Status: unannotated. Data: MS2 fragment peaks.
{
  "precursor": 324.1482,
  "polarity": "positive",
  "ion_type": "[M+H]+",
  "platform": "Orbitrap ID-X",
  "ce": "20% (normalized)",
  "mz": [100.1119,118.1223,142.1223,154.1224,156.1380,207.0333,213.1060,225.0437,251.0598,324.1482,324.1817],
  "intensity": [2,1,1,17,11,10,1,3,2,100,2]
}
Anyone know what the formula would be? C14H21N5O2S
Structure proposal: CC(C)CN1CCOC(CNc2nnc(-c3ccon3)s2)C1
What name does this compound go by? N-{[4-(2-methylpropyl)morpholin-2-yl]methyl}-5-(1,2-oxazol-3-yl)-1,3,4-thiadiazol-2-amine
